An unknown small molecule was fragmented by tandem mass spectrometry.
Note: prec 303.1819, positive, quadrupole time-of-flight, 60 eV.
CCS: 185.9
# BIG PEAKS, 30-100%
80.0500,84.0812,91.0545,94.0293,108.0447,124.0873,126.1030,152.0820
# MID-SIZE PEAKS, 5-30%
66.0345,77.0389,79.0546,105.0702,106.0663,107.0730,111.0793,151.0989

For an [M+H]+ ion, the uncharged species has mass 303.1819 - 1.0073 = 302.1746 Da.
formula_candidates=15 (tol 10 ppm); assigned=C16H22N4O2; error=+1.2 ppm; rdbe=8
Interpretation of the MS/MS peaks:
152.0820 C7H10N3O+, loss of C9H13NO
126.1030 C6H12N3+, loss of C10H11NO2
124.0873 C6H10N3+, loss of C10H13NO2
108.0447 C6H6NO+, loss of C10H17N3O
107.0730 C7H9N+, loss of C9H14N3O2
106.0663 C7H8N+, loss of C9H15N3O2
94.0293 C5H4NO+, loss of C11H19N3O
80.0500 C5H6N+, loss of C11H17N3O2
66.0345 C4H4N+, loss of C12H19N3O2
The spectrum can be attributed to 2-hydroxy-6-(2-methylpropyl)-N-(1,3,4-trimethyl-1H-pyrazol-5-yl)pyridine-4-carboxamide, C16H22N4O2, Cc1nn(C)c(NC(=O)c2cc(O)nc(CC(C)C)c2)c1C.
